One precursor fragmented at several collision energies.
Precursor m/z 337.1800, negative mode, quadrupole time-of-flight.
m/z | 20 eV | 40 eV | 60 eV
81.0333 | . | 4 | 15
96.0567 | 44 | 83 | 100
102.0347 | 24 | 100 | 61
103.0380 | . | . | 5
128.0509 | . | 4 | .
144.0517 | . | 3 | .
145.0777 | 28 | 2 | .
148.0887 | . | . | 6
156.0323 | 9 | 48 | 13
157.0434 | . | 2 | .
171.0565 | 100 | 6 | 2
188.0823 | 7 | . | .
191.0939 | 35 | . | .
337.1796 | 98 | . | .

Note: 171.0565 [C10H7N2O-] is the top peak at low CE, replaced by 96.0567 [C4H6N3-] once the energy is high.
{"adduct": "[M-H]-", "fragments": "191.0939 C9H11N4O-, 171.0565 C10H7N2O-, 145.0777 C9H9N2-, 102.0347 C7H4N-, 96.0567 C4H6N3-, 81.0333 C5H5O-", "formula": "C18H22N6O", "smiles": "CCc1nc2n(n1)CCCC2NC(=O)NC(C)c1cccc(C#N)c1", "name": "1-[1-(3-cyanophenyl)ethyl]-3-{2-ethyl-5H,6H,7H,8H-[1,2,4]triazolo[1,5-a]pyridin-8-yl}urea"}
